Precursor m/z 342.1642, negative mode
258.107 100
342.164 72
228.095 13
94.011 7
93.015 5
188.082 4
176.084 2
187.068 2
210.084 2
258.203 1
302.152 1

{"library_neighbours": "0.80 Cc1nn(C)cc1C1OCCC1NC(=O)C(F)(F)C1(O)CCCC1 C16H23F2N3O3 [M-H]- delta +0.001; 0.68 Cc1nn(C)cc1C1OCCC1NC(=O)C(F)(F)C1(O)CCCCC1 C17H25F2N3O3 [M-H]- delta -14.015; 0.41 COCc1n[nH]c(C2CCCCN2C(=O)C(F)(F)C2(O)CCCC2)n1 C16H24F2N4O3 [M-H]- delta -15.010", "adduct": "[M-H]-", "neutral_mass": "343.1707", "formula": "C16H23F2N3O3", "groups": "amide, alcohol, pyrazole", "smiles": "OC1(C(F)(F)C(=O)NC2CCOC2c2cnn(C)c2C)CCCC1", "instrument": "Bruker timsTOF Pro 2", "collision_energy": "20/40/60 eV combined", "ccs": "180.1"}
